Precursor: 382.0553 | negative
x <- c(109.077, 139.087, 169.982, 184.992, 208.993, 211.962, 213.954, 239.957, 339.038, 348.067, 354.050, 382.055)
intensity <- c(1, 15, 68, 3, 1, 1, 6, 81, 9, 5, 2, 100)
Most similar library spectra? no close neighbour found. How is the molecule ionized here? [M-H]-. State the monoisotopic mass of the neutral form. 383.0619. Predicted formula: C15H15ClFN5O2S. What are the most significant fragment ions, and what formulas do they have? 213.954 C8H2ClFNOS-, 169.982 C7H2ClFNO-. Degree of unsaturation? 10. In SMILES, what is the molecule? Fc1cc(Cl)c2oc(SCc3nnnn3CC3CCOCC3)nc2c1. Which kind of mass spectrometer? Bruker timsTOF Pro 2. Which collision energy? 20/40/60 eV combined. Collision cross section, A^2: 185.8.
